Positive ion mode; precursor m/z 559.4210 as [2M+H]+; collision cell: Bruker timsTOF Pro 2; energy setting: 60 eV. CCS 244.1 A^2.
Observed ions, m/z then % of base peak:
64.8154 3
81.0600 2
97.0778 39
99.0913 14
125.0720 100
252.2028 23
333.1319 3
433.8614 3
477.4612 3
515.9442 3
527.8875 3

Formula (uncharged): C14H25N5O
Detected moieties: amide; primary amine
Give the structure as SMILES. NCCCn1cc(C(=O)NCCC2CCCCC2)nn1
